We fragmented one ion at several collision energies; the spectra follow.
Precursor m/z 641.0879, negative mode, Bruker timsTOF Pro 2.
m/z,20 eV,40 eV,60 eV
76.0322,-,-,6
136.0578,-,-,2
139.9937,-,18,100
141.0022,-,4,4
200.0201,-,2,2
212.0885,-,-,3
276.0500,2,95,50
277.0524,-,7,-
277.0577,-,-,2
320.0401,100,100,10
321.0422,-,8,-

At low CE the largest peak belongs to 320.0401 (C15H11FNO4S-); by high CE, 139.9937 (C6H4O2S-) is largest.
How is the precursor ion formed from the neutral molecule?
[2M-H]-
Fragment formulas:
320.0401 C15H11FNO4S-; 276.0500 C14H11FNO2S-; 139.9937 C6H4O2S-
What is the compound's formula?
C15H12FNO4S
Compound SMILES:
O=C(O)c1ccc(S(=O)(=O)N2CCc3ccc(F)cc32)cc1
